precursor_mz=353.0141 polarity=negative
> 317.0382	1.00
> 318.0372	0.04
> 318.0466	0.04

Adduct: [M+Cl]-
Neutral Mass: 318.0441
Formula: C12H15ClN2O4S
Fragments: 318.0466 C12H15ClN2O4S-; 317.0382 C12H14ClN2O4S-
Rdbe: 6
Groups: amide; alcohol; sulfonamide; benzene ring; pyrrolidine; aryl chloride
Smiles: CC1(O)CCN(C(=O)c2ccc(S(N)(=O)=O)c(Cl)c2)C1
Instrument: Bruker timsTOF Pro 2
Collision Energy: 20 eV
Ccs: 233.1
